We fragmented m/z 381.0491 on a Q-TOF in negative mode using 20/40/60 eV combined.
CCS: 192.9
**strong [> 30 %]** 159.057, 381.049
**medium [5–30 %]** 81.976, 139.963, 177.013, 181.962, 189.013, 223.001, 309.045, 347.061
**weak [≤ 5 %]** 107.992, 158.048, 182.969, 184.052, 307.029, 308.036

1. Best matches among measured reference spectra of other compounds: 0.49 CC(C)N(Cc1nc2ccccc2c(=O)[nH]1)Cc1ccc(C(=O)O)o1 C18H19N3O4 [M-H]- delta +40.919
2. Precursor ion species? [M-H]-
3. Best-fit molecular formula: C18H14N4O2S2
4. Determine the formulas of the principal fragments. 223.001 C9H7N2OS2-; 189.013 C9H5N2OS-; 182.969 C6H3N2OS2-; 181.962 C6H2N2OS2-; 159.057 C9H7N2O-; 158.048 C9H6N2O-
5. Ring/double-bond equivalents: 14
6. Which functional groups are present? thioether; benzene ring; thiophene; pyrimidine
7. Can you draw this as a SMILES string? n1c(SCc2nc3ccccc3c(=O)[nH]2)n(CC=C)c(=O)c2sccc12
